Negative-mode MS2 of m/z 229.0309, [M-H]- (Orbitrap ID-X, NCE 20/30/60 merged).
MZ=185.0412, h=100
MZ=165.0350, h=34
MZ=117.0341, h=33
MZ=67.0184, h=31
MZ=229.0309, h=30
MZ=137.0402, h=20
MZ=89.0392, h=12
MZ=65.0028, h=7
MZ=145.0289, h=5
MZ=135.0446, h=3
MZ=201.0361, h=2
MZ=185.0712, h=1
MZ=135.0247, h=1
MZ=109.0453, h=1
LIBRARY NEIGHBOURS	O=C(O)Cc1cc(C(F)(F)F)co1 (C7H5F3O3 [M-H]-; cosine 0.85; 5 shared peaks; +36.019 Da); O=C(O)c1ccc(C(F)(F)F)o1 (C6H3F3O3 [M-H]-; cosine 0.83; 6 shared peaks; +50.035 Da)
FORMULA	C10H8F2O4
NEUTRAL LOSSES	CO2 (carbon dioxide) to 185.0412
SMILES	O=C(O)C1Cc2ccc(OC(F)F)cc2O1
NAME	6-(difluoromethoxy)-2,3-dihydro-1-benzofuran-2-carboxylic acid
